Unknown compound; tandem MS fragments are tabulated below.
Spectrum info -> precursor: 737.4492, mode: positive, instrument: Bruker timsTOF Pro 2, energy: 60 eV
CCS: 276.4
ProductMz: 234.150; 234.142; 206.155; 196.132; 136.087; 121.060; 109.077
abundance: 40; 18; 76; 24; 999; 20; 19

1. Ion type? [2M+H]+
2. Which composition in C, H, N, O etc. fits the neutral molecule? C21H28N4O2
3. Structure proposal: COc1ccccc1CC1CCN(C(=O)C2NCCc3c2cnn3C)CC1
